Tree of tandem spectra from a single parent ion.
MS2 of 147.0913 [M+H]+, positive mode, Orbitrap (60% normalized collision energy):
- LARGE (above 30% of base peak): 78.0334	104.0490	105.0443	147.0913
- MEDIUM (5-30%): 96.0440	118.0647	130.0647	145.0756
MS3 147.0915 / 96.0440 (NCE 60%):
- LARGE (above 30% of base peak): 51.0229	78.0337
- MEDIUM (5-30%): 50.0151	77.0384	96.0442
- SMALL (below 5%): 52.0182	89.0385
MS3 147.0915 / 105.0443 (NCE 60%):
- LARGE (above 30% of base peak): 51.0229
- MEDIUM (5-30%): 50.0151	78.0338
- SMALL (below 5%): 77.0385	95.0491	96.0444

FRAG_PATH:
C9H11N2+, minus C3H6 gives C6H5N2+
Formula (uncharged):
C9H10N2
Structural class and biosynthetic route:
Alkaloids / Nicotinic acid alkaloids
What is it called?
Myosmine
Tentative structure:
C1(c2cccnc2)=NCCC1
